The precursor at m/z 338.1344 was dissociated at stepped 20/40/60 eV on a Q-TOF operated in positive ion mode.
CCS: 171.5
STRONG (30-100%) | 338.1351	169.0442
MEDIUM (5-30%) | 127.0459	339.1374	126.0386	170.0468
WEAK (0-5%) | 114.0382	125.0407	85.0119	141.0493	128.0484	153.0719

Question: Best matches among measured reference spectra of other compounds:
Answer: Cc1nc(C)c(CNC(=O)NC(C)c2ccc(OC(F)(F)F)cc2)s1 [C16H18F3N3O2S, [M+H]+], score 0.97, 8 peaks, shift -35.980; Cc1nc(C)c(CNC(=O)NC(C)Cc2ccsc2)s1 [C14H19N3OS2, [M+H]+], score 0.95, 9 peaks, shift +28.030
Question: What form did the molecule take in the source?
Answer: [M+H]+
Question: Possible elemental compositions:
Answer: C8H22ClF2N7OS (+2.4 ppm), C16H20FN3O2S (+3.3 ppm), C13H18F3N3O4 (+6.5 ppm), C10H23Cl2F2N5O (+7.0 ppm), C18H21ClFNO2 (+7.8 ppm); 58 CHNOPSFCl formulas within 10 ppm
Question: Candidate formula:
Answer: C16H20FN3O2S
Question: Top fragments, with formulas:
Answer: 125.0407 C7H6FO+
Question: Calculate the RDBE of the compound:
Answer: 8
Question: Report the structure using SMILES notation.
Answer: CCOc1ccc(CNC(=O)NCc2sc(C)nc2C)cc1F
Question: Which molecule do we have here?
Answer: 3-[(2,4-dimethyl-1,3-thiazol-5-yl)methyl]-1-[(4-ethoxy-3-fluorophenyl)methyl]urea
